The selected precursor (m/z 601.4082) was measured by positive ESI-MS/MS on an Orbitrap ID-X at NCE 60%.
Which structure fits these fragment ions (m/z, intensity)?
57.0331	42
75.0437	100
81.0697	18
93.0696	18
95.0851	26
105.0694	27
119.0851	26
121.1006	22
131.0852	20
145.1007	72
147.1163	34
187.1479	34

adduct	[M+H-H2O]+
formula	C36H58O8
class	Prenol lipids
smiles	CC1OC(OC2CCC3(C)C(CCC4(C)C3C=CC35OCC6(CCC(C)(C)CC63)C(O)CC45C)C2(C)CO)C(O)C(O)C1O
main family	Apiaceae
